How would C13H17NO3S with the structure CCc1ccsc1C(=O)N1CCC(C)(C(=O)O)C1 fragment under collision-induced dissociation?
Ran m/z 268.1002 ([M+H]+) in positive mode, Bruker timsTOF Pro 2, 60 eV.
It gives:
77.039 60; 78.047 32; 85.011 14; 94.995 9; 96.003 50; 97.011 54; 106.042 12; 109.011 9; 111.027 100; 121.011 32; 123.999 27; 139.022 62
